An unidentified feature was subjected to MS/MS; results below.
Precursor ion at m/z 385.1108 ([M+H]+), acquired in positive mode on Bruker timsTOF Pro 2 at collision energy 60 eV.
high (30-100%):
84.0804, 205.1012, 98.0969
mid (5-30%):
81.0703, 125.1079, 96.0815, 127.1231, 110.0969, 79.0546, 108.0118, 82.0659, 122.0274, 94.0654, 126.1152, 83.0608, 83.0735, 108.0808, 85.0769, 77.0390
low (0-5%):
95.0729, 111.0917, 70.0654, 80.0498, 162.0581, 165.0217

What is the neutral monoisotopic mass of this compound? 384.1023. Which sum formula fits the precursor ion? C16H22ClN4O3S+. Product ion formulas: 127.1231 C7H15N2+; 125.1079 C7H13N2+; 110.0969 C7H12N+; 98.0969 C6H12N+; 96.0815 C6H10N+; 84.0804 C5H10N+; 81.0703 C6H9+; 79.0546 C6H7+. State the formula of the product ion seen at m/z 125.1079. C7H13N2+. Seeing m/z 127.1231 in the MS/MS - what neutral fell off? C9H7ClN2O3S. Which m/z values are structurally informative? 84.0804 = tetrahydropyridinium (piperidine type). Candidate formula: C16H21ClN4O3S. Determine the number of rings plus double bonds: 8. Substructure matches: tertiary amine, sulfonamide, benzene ring, piperidine, aryl chloride. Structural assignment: c1(-c2ccc(Cl)cc2)noc(CN2CCCCC2CNS(C)(=O)=O)n1. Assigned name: N-[(1-{[3-(4-chlorophenyl)-1,2,4-oxadiazol-5-yl]methyl}piperidin-2-yl)methyl]methanesulfonamide.
